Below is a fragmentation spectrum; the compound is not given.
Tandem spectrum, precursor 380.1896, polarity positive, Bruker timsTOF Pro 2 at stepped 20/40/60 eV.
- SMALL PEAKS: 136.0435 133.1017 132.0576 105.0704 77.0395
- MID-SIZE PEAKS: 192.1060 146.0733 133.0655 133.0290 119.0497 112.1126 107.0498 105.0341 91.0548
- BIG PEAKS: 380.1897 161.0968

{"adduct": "[M+H]+", "formula": "C20H29NO4S", "smiles": "CCCCN(C(=O)C1CC(C)(C)Oc2ccccc21)C1CCS(=O)(=O)C1"}
